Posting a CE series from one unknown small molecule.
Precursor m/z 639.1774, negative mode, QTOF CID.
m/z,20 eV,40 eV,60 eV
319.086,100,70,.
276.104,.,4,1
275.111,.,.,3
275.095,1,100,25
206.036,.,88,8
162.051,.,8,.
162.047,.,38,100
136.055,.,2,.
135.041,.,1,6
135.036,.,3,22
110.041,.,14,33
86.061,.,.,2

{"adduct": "[2M-H]-", "formula": "C14H13FN4O4", "smiles": "O=C(O)C1COCCN1C(=O)c1cnn(-c2ccc(F)cc2)n1"}
